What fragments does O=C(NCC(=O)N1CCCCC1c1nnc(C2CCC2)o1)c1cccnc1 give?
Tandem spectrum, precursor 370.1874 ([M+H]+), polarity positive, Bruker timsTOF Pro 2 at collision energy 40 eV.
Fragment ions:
84.081 (100) "C5H10N+", 106.029 (25) "C6H4NO+", 135.055 (13) "C7H7N2O+"
125.071 (12) "C6H9N2O+", 78.034 (3) "C5H4N+"
